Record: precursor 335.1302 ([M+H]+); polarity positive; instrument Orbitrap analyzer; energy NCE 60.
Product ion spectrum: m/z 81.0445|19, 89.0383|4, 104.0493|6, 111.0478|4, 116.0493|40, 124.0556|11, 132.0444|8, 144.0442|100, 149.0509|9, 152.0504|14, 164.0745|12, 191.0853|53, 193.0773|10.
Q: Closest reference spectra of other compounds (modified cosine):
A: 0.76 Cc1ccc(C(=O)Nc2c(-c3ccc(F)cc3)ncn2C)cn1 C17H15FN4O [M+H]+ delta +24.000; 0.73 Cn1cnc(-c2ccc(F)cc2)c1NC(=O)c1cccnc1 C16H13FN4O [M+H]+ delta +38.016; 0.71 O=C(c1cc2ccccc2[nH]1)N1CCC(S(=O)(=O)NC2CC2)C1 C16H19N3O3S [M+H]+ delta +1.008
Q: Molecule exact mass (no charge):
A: 334.1230
Q: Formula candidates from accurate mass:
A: C19H15FN4O (-0.2 ppm), C12H23N4O3PS (+0.2 ppm), C8H24Cl2N8S (+2.3 ppm), C22H14N4 (+3.2 ppm), C14H15F5N4 (+3.7 ppm); 35 CHNOPSFCl formulas within 5 ppm
Q: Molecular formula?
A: C19H15FN4O
Q: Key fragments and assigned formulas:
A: 144.0442 C9H6NO+; 116.0493 C8H6N+; 81.0445 C4H5N2+
Q: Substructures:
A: amide, nitrile, benzene ring, imidazole, aryl fluoride
Q: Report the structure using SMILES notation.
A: Cc1c(C#N)cccc1C(=O)Nc1ccc(-n2ccnc2C)c(F)c1
